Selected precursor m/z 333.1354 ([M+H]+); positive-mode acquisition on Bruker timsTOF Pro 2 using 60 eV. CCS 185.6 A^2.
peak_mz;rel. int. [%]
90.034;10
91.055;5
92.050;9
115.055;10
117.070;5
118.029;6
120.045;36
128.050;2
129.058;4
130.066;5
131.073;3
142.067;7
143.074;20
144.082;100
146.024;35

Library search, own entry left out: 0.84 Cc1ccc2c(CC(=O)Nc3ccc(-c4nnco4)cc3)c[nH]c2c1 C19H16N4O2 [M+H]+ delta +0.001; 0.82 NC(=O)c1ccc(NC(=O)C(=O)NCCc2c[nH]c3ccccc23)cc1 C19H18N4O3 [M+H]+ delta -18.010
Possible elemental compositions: C12H22F2O8 (-0.5 ppm), C19H16N4O2 (+2.4 ppm), C19H24OS2 (+3.8 ppm); 66 CHNOPSFCl formulas within 10 ppm
Top-ranked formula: C19H16N4O2
Canonical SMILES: Cc1cccc2[nH]cc(CC(=O)Nc3ccc(-c4nnco4)cc3)c12
